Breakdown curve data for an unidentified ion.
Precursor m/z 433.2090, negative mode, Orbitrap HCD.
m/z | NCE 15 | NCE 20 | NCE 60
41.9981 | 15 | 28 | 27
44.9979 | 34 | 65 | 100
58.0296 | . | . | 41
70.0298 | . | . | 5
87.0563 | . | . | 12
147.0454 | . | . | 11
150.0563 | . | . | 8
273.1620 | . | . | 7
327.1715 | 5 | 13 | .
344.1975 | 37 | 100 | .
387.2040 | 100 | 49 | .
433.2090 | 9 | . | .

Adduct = [M+HCOO]-
Fragments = 387.2040 C20H27N4O4-, 344.1975 C19H26N3O3-, 327.1715 C19H23N2O3-, 147.0454 C9H7O2-, 87.0563 C3H7N2O-, 58.0296 C2H4NO-, 41.9981 CNO-
Formula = C20H28N4O4
Smiles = COc1cc(C)ccc1C(=O)N1CCC2(NC(=O)CCNC(N)=O)CCCC12
